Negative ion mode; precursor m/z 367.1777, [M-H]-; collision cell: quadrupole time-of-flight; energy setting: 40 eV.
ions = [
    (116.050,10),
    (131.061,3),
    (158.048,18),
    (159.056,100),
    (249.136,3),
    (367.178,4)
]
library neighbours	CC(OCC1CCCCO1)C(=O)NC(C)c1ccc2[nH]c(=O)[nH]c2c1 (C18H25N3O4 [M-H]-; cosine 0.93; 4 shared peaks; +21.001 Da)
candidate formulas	C20H24N4O3 (+0.4 ppm), C15H33ClN4S2 (+4.0 ppm), C17H31ClF2N2S (-4.0 ppm), C11H29N8O2PS (-6.0 ppm); 57 CHNOPSFCl formulas within 10 ppm
formula	C20H24N4O3
smiles	O=C(Nc1nc(-c2ccccc2)co1)C1CCN(C(=O)N2CCCC2)CC1
